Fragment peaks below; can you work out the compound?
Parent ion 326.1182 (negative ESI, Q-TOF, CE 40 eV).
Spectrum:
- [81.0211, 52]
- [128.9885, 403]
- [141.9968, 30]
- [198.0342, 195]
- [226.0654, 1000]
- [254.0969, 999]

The [M-H]- assignment implies a neutral mass of 326.1182 + 1.0073 = 327.1255 Da.
Of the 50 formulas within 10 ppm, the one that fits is C14H21N3O4S (+0.6 ppm, RDBE 6).
With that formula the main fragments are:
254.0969 C11H16N3O2S-, loss of C3H4O2
226.0654 C9H12N3O2S-, loss of C5H8O2
128.9885 C4H3NO2S-, loss of C10H17N2O2
For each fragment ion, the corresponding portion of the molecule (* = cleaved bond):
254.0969 *c1cc(S(=O)(=O)N2CCN(C3CC3)CC2)cn1*
Compound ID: 4-[(4-cyclopropylpiperazin-1-yl)sulfonyl]-1-ethyl-1H-pyrrole-2-carboxylic acid; molecular formula C14H21N3O4S; SMILES CCn1cc(S(=O)(=O)N2CCN(C3CC3)CC2)cc1C(=O)O
